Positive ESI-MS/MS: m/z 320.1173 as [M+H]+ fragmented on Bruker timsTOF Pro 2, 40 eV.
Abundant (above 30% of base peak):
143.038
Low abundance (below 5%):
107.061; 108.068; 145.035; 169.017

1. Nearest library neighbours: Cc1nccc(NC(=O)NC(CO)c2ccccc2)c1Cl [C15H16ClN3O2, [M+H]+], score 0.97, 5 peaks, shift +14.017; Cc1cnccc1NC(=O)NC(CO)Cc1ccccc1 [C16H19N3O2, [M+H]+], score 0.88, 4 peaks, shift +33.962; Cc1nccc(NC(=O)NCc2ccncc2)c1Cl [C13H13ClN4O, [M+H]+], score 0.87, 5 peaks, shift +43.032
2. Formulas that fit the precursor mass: C16H18ClN3O2 (+4.0 ppm), C8H19F2N5O4S (-8.0 ppm), C11H18ClF4N3O (+8.1 ppm); 50 CHNOPSFCl formulas within 10 ppm
3. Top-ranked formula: C16H18ClN3O2
4. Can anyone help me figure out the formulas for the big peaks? 169.017 C7H6ClN2O+; 143.038 C6H8ClN2+
5. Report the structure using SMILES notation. c1ccccc1CC(CO)NC(=O)Nc1ccnc(C)c1Cl
